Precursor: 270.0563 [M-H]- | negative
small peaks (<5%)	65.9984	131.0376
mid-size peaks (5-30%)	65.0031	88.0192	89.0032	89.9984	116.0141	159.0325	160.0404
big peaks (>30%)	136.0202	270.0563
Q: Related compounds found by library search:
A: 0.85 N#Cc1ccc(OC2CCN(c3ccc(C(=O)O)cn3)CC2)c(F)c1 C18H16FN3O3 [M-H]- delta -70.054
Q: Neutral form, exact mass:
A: 271.0645
Q: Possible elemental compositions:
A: C10H11ClFN5O (-0.1 ppm), C11H9N7S (-1.6 ppm), C15H10FNO3 (-3.3 ppm), C13H10ClN5 (+4.1 ppm), C7H12ClF2N5O2 (-4.4 ppm); 19 CHNOPSFCl formulas within 5 ppm
Q: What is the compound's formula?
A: C15H10FNO3
Q: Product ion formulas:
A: 160.0404 C9H6NO2-, 159.0325 C9H5NO2-, 116.0141 C7H2NO-, 89.0032 C6HO-, 88.0192 C6H2N-
Q: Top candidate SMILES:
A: Fc1cc(-c2nc3cc(O)cc(C=C)c3o2)ccc1O
Q: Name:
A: Prinaberel
Q: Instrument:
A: Orbitrap ID-X, MSn scans merged into one pseudo-MS2
Q: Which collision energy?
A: NCE 20/40/60 merged
